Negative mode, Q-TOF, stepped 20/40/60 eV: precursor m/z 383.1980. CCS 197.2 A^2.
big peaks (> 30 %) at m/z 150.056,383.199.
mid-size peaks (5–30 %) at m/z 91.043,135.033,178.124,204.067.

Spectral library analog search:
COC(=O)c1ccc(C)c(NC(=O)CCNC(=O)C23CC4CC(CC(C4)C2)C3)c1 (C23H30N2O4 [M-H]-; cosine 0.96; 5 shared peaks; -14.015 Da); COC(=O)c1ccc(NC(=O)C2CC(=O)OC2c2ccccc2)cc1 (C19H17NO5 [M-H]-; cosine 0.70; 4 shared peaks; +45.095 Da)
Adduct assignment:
[M-H]-
State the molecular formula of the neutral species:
C22H28N2O4
Which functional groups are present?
ester; amide; methoxy; benzene ring
SMILES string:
COC(=O)c1cccc(NC(=O)CCNC(=O)C23CC4CC(CC(C4)C2)C3)c1
